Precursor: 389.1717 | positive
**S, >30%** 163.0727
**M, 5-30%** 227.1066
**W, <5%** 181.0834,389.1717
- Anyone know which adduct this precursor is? [M+Na]+
- Monoisotopic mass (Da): 366.1831
- Formula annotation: C23H26O4
- Label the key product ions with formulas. 227.1066 C15H15O2+; 163.0727 C8H12NaO2+
- Superclass/class: 1-benzopyrans
- Annotation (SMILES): CC1(C)CC(=O)C(C2C3=C(CC(C)(C)CC3=O)Oc3ccccc32)C(=O)C1
- MS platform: Orbitrap ID-X
- CE: NCE 30
